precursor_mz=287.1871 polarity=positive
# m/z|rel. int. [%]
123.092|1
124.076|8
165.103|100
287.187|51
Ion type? [M+H]+
Possible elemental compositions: C16H22N4O (+1.6 ppm), C15H26O5 (+6.3 ppm), C10H24F2N4O3 (-6.4 ppm); 10 CHNOPSFCl formulas within 10 ppm
Based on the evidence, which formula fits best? C16H22N4O
Proposed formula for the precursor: C16H23N4O+
Exercise: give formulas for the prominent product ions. 165.103 C9H13N2O+
Total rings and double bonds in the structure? 8
Annotated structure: CCc1cnccc1NC(=O)c1cn(C)nc1C(C)(C)C
Common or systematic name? 3-tert-butyl-N-(3-ethylpyridin-4-yl)-1-methyl-1H-pyrazole-4-carboxamide
Instrument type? Bruker timsTOF Pro 2
Energy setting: 20 eV
Collision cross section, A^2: 178.5
